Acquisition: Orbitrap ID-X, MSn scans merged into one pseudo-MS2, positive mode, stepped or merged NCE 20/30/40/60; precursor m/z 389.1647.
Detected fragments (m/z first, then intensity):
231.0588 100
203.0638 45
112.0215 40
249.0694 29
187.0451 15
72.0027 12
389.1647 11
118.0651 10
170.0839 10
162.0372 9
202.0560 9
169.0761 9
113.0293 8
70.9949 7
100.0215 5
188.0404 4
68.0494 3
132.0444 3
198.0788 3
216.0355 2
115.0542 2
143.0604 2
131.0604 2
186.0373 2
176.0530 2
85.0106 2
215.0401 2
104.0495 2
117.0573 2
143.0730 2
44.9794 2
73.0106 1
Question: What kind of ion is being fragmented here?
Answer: [M+H]+
Question: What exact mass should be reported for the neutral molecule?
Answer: 388.1569
Question: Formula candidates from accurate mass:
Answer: C11H26ClFN8O2S (+0.6 ppm), C19H24N4O3S (+1.3 ppm), C14H19F3N8O2 (-2.3 ppm), C11H28N6O5S2 (+3.0 ppm); 56 CHNOPSFCl formulas within 5 ppm
Question: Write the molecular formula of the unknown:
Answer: C19H24N4O3S
Question: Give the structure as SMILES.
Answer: COCC(=O)N1CCN(C(=O)c2cccc(NCc3nc(C)cs3)c2)CC1
